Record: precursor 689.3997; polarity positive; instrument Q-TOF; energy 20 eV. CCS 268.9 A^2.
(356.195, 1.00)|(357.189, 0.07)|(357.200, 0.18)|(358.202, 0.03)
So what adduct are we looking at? [2M+Na]+. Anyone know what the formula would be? C18H27N3O3.
